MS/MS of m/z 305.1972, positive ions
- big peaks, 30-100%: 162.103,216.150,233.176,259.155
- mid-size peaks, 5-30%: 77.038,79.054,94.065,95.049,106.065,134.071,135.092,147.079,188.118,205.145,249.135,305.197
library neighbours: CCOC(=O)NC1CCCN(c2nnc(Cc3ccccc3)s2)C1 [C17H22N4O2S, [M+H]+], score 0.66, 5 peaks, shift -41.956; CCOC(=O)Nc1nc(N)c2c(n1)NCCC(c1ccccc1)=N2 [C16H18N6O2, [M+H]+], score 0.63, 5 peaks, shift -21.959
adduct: [M+H]+
neutral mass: 304.1899
formula: C16H24N4O2
fragments: 259.155 C14H19N4O+; 233.176 C13H21N4+; 162.103 C9H12N3+
neutral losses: C2H6O (ethanol) to 259.155
smiles: CCOC(=O)NC1CCN(c2ncnc3c2CCCC3)CC1
instrument: Orbitrap ID-X, MSn scans merged into one pseudo-MS2
collision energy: NCE 20/40/45/60 merged
